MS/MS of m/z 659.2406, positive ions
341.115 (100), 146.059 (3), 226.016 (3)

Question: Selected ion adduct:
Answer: [2M+Na]+
Question: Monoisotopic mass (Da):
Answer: 318.1249
Question: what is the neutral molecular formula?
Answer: C13H22N2O5S
Question: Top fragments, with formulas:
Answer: 226.016 C7H9NNaO4S+, 146.059 C7H9NNaO+
Question: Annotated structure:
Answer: CC1(C)CN(S(=O)(=O)N2C3CCC2C(C(=O)O)C3)CCO1
Question: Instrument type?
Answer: Bruker timsTOF Pro 2
Question: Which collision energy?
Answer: 20/40/60 eV combined
Question: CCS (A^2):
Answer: 243.4
